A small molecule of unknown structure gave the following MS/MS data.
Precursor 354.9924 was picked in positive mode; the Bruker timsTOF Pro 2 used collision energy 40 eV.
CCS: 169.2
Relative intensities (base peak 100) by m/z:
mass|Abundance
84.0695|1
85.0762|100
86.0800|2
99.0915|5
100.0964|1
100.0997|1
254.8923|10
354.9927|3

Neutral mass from [M+H]+: 354.9924 - 1.0073 = 353.9851 Da.
Elemental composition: C11H13BrF2N2O2S, +0.6 ppm, RDBE 5.
Taking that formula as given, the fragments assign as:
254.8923 C6H2BrF2O2S+, loss of C5H12N2
99.0915 C5H11N2+, loss of C6H3BrF2O2S
85.0762 C4H9N2+, loss of C7H5BrF2O2S
The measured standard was 1-(5-bromo-2,4-difluorobenzenesulfonyl)-3-methylpiperazine (C11H13BrF2N2O2S), SMILES CC1CN(S(=O)(=O)c2cc(Br)c(F)cc2F)CCN1.
Note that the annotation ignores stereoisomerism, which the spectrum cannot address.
